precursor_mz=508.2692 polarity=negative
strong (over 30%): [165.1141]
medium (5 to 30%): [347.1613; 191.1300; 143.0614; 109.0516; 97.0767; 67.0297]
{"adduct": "[M+HCOO]-", "neutral_mass": "463.2696", "formula": "C25H33N7O2", "fragments": "347.1613 C19H19N6O-; 191.1300 C10H15N4-; 165.1141 C8H13N4-; 143.0614 C9H7N2-; 67.0297 C3H3N2-", "smiles": "CCCCNc1ncc(C(=O)NCc2ccc(-n3ccnc3)cc2)c(NC2CCC(O)CC2)n1", "instrument": "Orbitrap ID-X", "collision_energy": "NCE 60"}
